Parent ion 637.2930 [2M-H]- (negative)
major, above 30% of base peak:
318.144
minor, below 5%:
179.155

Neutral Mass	319.1508
Formula	C14H20F3N3O2
Fragments	318.144 C14H19F3N3O2-
Rdbe	5
Smiles	Cn1ncc(CN2CCC(CCC(=O)O)CC2)c1C(F)(F)F
Instrument	Bruker timsTOF Pro 2
Collision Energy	60 eV
Ccs	238.0
